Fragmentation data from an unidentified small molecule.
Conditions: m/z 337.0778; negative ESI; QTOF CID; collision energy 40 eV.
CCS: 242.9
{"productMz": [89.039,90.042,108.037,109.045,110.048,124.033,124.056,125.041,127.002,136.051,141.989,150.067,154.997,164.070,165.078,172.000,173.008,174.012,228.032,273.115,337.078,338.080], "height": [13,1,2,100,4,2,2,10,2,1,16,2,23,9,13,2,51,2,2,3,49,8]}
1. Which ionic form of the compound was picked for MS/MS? [M-H]-
2. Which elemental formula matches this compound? C14H15FN4O3S
3. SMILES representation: Cc1c(F)cccc1S(=O)(=O)Nc1cc2n(n1)CCN(C)C2=O
